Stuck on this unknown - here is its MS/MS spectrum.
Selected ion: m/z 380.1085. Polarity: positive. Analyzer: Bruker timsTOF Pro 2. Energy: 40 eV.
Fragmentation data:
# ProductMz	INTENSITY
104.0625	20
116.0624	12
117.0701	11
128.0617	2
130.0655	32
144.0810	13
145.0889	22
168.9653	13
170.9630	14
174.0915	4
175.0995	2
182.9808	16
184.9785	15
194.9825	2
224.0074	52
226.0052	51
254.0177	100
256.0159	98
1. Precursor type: [M+H]+
2. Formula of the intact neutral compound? C16H22BrN5O
3. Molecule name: 2-(4-bromophenyl)-4-[(1-butyl-1H-1,2,3,4-tetrazol-5-yl)methyl]morpholine
4. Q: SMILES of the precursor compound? CCCCn1nnnc1CN1CCOC(c2ccc(Br)cc2)C1
